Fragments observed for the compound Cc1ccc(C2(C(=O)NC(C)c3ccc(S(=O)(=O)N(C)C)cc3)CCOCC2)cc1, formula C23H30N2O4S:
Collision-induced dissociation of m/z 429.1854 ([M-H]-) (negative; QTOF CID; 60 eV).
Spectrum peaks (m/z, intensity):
102.0365 (7), 104.0495 (8), 108.0274 (7), 118.0296 (46), 119.0375 (32), 121.0315 (11), 124.9983 (3), 139.9942 (47, C6H4O2S-), 144.0908 (7), 146.0233 (4), 147.0302 (15), 171.0823 (27, C12H11O-), 184.0447 (49, C8H10NO2S-), 184.0574 (13), 322.1458 (100)
